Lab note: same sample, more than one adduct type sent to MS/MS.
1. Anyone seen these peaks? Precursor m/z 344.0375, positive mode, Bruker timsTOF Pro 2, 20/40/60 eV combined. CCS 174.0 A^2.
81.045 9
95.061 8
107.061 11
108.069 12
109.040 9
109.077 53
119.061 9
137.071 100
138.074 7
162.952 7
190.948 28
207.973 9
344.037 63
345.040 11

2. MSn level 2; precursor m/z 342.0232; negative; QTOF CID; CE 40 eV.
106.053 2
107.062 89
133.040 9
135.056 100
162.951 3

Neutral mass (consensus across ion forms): 343.0302 from 344.0375 as [M+H]+, 343.0305 from 342.0232 as [M-H]-
What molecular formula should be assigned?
C14H12Cl2FN3O2
MS2 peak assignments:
from the [M+H]+ precursor, 190.948 C7H2Cl2FO+; 137.071 C7H9N2O+; 109.077 C6H9N2+; 108.069 C6H8N2+; 107.061 C6H7N2+
Deduced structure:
Clc1cc(Cl)c(F)cc1C(=O)NC1(c2ncc[nH]2)CCOC1
